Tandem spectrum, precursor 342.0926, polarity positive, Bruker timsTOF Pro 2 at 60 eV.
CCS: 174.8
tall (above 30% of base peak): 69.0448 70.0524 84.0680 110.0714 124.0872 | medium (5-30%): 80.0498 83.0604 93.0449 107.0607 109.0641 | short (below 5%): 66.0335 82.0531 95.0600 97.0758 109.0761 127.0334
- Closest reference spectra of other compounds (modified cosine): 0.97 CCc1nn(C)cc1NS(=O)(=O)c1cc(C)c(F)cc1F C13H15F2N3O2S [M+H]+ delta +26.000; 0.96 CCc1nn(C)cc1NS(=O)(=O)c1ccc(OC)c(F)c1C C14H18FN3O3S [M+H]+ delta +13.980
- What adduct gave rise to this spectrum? [M+H]+
- Formula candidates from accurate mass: C14H13F6NO2 (+0.8 ppm), C14H16FN3O4S (+2.3 ppm), C19H13F2NO3 (-3.0 ppm), C14H16F5NOS (-5.7 ppm); 86 CHNOPSFCl formulas within 10 ppm
- Molecular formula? C14H16FN3O4S
- Formula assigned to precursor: C14H17FN3O4S+
- Structural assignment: CCc1nn(C)cc1NS(=O)(=O)c1cc(F)c(C)c(C(=O)O)c1
- Proposed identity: 5-[(3-ethyl-1-methyl-1H-pyrazol-4-yl)sulfamoyl]-3-fluoro-2-methylbenzoic acid
